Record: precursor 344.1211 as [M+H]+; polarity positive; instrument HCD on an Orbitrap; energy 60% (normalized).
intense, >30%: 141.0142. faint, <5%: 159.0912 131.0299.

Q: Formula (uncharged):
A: C18H15F2N3O2
Q: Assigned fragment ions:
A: 141.0142 C7H3F2O+
Q: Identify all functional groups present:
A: amide; benzene ring; pyrazole; aryl fluoride
Q: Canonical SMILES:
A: Cc1c(NC(=O)c2cc(F)cc(F)c2)c(=O)n(-c2ccccc2)n1C
